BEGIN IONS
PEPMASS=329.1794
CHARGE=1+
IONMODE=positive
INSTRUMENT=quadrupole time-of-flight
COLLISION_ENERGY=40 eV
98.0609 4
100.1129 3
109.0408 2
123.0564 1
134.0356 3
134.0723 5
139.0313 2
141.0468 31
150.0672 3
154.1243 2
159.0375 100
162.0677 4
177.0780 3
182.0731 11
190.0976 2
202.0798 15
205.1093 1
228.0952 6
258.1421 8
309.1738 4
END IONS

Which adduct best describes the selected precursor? [M+H]+. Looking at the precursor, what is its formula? C15H23F2N4O2+. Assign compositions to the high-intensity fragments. 258.1421 C12H18F2N3O+; 202.0798 C8H10F2N3O+; 159.0375 C6H5F2N2O+. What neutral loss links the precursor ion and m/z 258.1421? C3H5NO. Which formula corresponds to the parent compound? C15H22F2N4O2. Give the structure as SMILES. CC(C)CN1CCN(C(=O)c2cnn(C)c2C(F)F)C(C)C1=O.
